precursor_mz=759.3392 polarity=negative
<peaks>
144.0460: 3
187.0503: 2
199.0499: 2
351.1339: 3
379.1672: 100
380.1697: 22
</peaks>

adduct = [2M-H]-
formula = C22H24N2O4
precursor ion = C44H47N4O8-
rdbe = 12
smiles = CCOc1ccc(CCNC(=O)c2c[nH]c(=O)c3ccccc23)cc1OCC
instrument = Bruker timsTOF Pro 2
collision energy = stepped 20/40/60 eV
ccs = 266.2
